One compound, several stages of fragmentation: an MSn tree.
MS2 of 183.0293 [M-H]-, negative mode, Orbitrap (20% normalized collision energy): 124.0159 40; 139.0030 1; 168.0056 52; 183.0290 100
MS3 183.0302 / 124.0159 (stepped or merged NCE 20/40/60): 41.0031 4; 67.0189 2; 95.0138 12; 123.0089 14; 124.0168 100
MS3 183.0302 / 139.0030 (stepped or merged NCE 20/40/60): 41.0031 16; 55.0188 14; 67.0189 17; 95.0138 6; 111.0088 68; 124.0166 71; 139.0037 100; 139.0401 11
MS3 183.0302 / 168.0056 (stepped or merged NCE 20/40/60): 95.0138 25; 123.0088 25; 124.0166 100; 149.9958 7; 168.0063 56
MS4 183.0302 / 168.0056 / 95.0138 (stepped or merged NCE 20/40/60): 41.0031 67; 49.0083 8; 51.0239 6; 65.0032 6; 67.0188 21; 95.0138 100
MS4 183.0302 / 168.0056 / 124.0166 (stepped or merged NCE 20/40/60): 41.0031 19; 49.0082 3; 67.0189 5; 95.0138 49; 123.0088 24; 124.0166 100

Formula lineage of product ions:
C8H7O5-, minus C2H3O2 gives C6H4O3-
C8H7O5-, minus C2H4O gives C6H3O4-
C8H7O5-, minus CH3 gives C7H4O5-, minus C2HO3 gives C5H3O2-
C8H7O5-, minus CH3 gives C7H4O5-, minus CO2 gives C6H4O3-
State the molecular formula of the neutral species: C8H8O5. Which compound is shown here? 2,3-Dihydroxy-4-methoxybenzoic acid. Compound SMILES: COc1ccc(C(=O)O)c(O)c1O.
